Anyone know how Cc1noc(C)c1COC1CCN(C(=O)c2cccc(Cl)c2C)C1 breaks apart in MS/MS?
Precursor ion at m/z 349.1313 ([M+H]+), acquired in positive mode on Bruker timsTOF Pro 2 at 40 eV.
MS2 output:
68.050:453[C4H6N+] 110.060:642[C6H8NO+] 125.015:114[C7H6Cl+] 153.011:999[C8H6ClO+] 222.068:46[C12H13ClNO+] 240.079:232[C12H15ClNO2+]
